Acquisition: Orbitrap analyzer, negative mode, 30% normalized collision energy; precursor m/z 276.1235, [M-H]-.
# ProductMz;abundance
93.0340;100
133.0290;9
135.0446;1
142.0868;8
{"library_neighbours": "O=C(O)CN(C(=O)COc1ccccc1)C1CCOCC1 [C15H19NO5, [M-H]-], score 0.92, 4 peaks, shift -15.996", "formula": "C15H19NO4", "rdbe": "7", "groups": "carboxylic acid; amide; benzene ring; piperidine", "smiles": "CC1CCCN(C(=O)COc2ccccc2)C1C(=O)O", "name": "3-methyl-1-(2-phenoxyacetyl)piperidine-2-carboxylic acid"}
